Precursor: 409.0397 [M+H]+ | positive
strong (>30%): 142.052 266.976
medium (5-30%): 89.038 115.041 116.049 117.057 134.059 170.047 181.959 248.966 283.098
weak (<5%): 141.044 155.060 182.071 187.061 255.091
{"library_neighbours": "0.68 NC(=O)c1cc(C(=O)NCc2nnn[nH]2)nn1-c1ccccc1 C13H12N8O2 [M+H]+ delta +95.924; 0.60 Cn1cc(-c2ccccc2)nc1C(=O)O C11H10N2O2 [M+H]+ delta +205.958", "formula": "C18H13BrN6O", "fragments": "248.966 C10H6BrN2O+; 187.061 C9H7N4O+; 155.060 C10H7N2+; 142.052 C9H6N2+; 141.044 C9H5N2+", "smiles": "O=C(Nc1cn[nH]c1-c1ccccn1)c1ccn(-c2ccc(Br)cc2)n1", "instrument": "Orbitrap ID-X", "collision_energy": "NCE 60"}
